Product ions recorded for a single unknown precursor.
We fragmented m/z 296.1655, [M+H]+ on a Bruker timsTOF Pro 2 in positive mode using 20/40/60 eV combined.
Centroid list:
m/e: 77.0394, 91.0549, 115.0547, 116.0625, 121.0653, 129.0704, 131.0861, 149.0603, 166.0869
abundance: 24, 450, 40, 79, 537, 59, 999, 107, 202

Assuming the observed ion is [M+H]+, M is 296.1655 - 1.0073 = 295.1582 Da.
10 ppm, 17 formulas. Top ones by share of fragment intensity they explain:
C16H22FNO3 -0.5 ppm, 99%
C12H21N7S +1.0 ppm, 65%
C19H21NO2 +3.4 ppm, 99%
C16H25NO2S -8.1 ppm, 99%
C12H18FN7O +8.6 ppm, 87%
Equal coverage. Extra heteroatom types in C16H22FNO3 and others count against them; C19H21NO2 stands (+3.4 ppm, RDBE 10).
What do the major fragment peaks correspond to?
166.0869 C9H12NO2+, loss of C10H10
149.0603 C9H9O2+, loss of C10H13N
131.0861 C10H11+, loss of C9H11NO2
121.0653 C8H9O+, loss of C11H13NO
91.0549 C7H7+, loss of C12H15NO2; benzyl/tropylium
These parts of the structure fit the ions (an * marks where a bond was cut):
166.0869 *NC(=O)Cc1cccc(OC)c1
149.0603 *C(=O)Cc1cccc(OC)c1
131.0861 *C1CCCc2ccccc21
121.0653 *Cc1cccc(OC)c1
Compound: 2-(3-methoxyphenyl)-N-(1,2,3,4-tetrahydronaphthalen-1-yl)acetamide. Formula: C19H21NO2. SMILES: c1cccc2c1C(NC(=O)Cc1cccc(OC)c1)CCC2.
